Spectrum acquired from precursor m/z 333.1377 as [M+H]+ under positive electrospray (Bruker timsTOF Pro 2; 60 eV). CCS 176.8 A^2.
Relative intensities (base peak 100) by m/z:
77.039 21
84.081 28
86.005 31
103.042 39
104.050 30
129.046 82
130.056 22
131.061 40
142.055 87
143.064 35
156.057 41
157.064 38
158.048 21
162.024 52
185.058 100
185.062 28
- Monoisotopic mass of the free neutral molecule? 332.1307
- Write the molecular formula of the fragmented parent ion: C16H21N4O2S+
- Top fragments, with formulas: 156.057 C9H6N3+, 84.081 C5H10N+, 77.039 C6H5+
- What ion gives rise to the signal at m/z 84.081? C5H10N+
- Interpret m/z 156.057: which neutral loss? C7H15NO2S
- What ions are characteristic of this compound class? 84.081 = tetrahydropyridinium (piperidine type), 77.039 = phenyl
- So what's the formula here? C16H20N4O2S
- Compute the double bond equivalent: 9
- Annotated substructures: alcohol; urea; thioether; benzene ring; piperidine; pyrazole
- Top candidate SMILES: CSc1cnn(-c2ccccc2)c1NC(=O)N1CCC(O)CC1
